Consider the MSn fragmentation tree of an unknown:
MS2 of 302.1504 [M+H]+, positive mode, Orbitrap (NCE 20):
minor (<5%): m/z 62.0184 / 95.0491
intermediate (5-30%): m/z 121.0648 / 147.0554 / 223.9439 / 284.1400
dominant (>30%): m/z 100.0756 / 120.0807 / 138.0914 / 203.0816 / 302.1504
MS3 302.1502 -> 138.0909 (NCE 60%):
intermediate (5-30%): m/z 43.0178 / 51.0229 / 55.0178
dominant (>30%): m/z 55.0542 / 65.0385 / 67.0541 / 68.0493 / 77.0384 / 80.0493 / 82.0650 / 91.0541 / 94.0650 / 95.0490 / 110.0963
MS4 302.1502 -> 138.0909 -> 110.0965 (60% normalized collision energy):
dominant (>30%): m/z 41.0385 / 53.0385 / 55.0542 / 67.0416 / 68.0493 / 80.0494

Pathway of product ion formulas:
C16H20N3O3+ -(C8H8N2O2)-> C8H12NO+ -(CO)-> C7H12N+
- Candidate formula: C16H19N3O3
- To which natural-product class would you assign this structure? Alkaloids / Anthranilic acid alkaloids
- Putative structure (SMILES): O=C(CC1NCCCC1O)Cn1cnc2ccccc2c1=O
- Name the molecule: Febrifugine
- Which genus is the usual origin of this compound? Hydrangea
